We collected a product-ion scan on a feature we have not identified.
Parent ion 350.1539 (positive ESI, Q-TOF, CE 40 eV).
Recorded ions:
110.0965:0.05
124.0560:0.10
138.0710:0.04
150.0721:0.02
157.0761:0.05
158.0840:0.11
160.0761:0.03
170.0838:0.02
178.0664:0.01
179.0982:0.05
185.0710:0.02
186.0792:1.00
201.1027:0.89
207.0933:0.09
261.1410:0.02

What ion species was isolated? [M+H]+. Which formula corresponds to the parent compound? C17H23N3O3S. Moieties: methoxy, sulfonamide, benzene ring, imidazole. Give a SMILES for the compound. C=CCCCS(=O)(=O)NC(c1cccc(OC)c1)c1nccn1C.
